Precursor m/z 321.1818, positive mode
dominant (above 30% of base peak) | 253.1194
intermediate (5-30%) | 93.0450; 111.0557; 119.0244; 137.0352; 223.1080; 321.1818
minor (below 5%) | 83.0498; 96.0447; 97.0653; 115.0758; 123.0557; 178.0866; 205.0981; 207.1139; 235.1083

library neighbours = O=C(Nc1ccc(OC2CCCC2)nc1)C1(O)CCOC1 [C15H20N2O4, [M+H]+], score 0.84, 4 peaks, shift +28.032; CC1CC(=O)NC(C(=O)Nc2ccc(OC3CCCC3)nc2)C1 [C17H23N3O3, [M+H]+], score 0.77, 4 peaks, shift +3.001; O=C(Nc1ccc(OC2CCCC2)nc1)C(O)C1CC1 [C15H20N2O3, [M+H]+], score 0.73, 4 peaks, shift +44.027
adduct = [M+H]+
candidate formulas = C20H23F3 (-2.1 ppm), C17H24N2O4 (+2.9 ppm), C10H21FN8O3 (+7.7 ppm), C8H23F3N8S (+8.4 ppm), C14H25F5O2 (-9.2 ppm); 27 CHNOPSFCl formulas within 10 ppm
formula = C17H24N2O4
smiles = O=C(Nc1ccc(OC2CCCC2)nc1)C1(CO)CCOCC1
instrument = Bruker timsTOF Pro 2
collision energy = stepped 20/40/60 eV
ccs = 185.7
